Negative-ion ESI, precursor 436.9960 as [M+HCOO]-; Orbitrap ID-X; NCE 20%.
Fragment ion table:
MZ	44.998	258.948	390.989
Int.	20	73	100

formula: C11H13IN4O4
fragments: 390.989 C11H12IN4O4-
class: Nucleosides, nucleotides, and analogues / Pyrrolopyrimidine nucleosides and nucleotides
smiles: C1(CO)OC(n2cc(I)c3c(N)ncnc32)C(O)C1O
name: 5-Iodotubercidin
